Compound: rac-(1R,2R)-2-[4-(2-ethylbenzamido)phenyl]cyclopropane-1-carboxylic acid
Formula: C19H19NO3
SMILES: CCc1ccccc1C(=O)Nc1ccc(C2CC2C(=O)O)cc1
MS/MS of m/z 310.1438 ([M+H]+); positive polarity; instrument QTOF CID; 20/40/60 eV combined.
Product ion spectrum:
dominant, 30-100%: [105.0704 [C8H9+]; 133.0651 [C9H9O+]; 310.1447 [C19H20NO3+]]
intermediate, 5-30%: [77.0393 [C6H5+]; 79.0549 [C6H7+]; 91.0547 [C7H7+]; 103.0548 [C8H7+]; 115.0547 [C9H7+]]
